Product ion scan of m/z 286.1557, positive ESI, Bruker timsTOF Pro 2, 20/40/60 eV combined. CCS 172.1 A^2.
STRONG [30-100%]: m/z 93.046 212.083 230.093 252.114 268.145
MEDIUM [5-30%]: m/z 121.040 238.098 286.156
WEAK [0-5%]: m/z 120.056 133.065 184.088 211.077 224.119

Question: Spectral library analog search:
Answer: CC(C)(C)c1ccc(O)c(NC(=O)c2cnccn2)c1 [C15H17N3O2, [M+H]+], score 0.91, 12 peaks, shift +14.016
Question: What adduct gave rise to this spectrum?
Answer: [M+H]+
Question: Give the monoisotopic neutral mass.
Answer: 285.1477
Question: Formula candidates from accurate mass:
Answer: C16H19N3O2 (+2.4 ppm), C14H24NO3P (-3.4 ppm), C13H23ClF3N (+4.6 ppm); 20 CHNOPSFCl formulas within 10 ppm
Question: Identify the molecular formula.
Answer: C16H19N3O2
Question: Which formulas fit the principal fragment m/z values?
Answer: 268.145 C16H18N3O+, 252.114 C15H14N3O+, 230.093 C12H12N3O2+, 212.083 C12H10N3O+, 93.046 C5H5N2+
Question: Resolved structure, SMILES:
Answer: Cc1cnc(C(=O)Nc2cc(C(C)(C)C)ccc2O)cn1
